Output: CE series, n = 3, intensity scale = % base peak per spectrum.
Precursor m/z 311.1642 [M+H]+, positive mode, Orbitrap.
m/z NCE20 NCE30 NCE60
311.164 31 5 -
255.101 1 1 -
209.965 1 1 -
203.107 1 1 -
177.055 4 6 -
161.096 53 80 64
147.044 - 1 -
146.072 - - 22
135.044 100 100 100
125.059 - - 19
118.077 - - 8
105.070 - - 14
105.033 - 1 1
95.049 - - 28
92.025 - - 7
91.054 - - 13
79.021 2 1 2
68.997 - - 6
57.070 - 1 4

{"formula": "C20H22O3", "class": "Phenylpropanoids and polyketides > Linear 1,3-diarylpropanoids > Chalcones and dihydrochalcones", "smiles": "COc1ccc(C(=O)CC(=O)c2ccc(C(C)(C)C)cc2)cc1", "name": "Avobenzone"}
